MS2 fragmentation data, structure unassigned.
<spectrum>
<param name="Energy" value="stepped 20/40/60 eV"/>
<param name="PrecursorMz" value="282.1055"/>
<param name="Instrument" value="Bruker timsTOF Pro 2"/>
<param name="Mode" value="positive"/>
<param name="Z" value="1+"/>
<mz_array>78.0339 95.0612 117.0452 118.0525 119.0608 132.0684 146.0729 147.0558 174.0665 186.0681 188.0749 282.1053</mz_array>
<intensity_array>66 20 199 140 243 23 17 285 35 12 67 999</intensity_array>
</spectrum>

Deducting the [M+H]+ adduct from the precursor gives 282.1055 - 1.0073 = 281.0982 Da.
formula_candidates=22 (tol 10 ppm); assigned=C13H13F2N3O2; error=+2.3 ppm; rdbe=8
Formulas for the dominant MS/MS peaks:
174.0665 C9H8N3O+, loss of C4H6F2O
147.0558 C8H7N2O+, loss of C5H7F2NO
119.0608 C7H7N2+, loss of C6H7F2NO2
118.0525 C7H6N2+, loss of C6H8F2NO2
117.0452 C7H5N2+, loss of C6H9F2NO2
Give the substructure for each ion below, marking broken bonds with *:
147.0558 *C(=O)c1ccc2nccn2c1
119.0608 *c1ccc2nccn2c1
118.0525 *c1ccc2nccn2c1
117.0452 *c1ccc2nccn2c1
Verdict: 2-(difluoromethyl)-4-{imidazo[1,2-a]pyridine-6-carbonyl}morpholine, formula C13H13F2N3O2, SMILES O=C(c1ccc2nccn2c1)N1CCOC(C(F)F)C1.
